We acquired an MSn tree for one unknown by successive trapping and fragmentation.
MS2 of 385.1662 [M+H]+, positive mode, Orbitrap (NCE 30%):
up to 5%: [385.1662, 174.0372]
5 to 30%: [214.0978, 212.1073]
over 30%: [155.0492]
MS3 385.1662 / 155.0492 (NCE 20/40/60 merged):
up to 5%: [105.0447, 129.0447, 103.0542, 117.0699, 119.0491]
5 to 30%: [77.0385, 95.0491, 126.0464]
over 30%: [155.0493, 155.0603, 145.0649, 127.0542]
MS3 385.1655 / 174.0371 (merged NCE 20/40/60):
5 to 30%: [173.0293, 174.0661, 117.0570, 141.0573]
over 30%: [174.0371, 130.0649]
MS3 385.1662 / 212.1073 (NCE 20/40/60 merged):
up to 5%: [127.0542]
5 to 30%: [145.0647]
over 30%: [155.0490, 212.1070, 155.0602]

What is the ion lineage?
C23H21N4O2+, minus C12H14N4O gives C11H7O+
C23H21N4O2+, minus C9H7N3O gives C14H14NO+
Formula	C23H20N4O2
Smiles	O=C(NCCCn1nc(-c2ccncc2)ccc1=O)c1ccc2ccccc2c1
